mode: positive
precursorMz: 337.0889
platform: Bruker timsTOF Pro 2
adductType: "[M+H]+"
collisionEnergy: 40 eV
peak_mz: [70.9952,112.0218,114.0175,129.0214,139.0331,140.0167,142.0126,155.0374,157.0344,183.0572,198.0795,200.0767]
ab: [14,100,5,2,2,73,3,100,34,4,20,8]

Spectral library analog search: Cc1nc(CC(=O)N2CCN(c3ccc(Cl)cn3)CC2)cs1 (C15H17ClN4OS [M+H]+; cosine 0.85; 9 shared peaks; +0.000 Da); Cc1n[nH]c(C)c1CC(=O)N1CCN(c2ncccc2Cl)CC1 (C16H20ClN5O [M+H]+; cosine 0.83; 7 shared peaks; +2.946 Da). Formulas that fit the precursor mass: C15H17ClN4OS (+1.4 ppm), C14H14FN4O3P (+8.5 ppm), C12H21ClN4OS2 (-8.7 ppm); 102 CHNOPSFCl formulas within 10 ppm. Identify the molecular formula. C15H17ClN4OS. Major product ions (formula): 198.0795 C9H13ClN3+, 155.0374 C7H8ClN2+, 140.0167 C6H6NOS+, 112.0218 C5H6NS+. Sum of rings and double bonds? 9. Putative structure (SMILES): s1cc(CC(=O)N2CCN(c3ncccc3Cl)CC2)nc1C.
